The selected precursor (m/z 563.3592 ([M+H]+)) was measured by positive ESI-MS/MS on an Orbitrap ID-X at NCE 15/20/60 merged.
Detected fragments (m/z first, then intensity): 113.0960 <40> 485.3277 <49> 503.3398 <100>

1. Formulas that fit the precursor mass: C32H50O8 (+2.4 ppm), C32H49F2N2O2P (+3.5 ppm), C29H54O8S (-3.6 ppm), C33H51FO4S (+4.8 ppm); 90 CHNOPSFCl formulas within 5 ppm
2. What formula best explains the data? C32H50O8
3. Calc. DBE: 8
4. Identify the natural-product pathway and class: Terpenoids / Triterpenoids / Cucurbitane triterpenoids
5. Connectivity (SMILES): CC(=O)OC(C)(C)CCC(=O)C(C)(O)C1C(O)CC2(C)C3CC=C4C(CC(O)C(O)C4(C)C)C3(C)C(=O)CC12C
6. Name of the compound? Cucurbitacin IIa
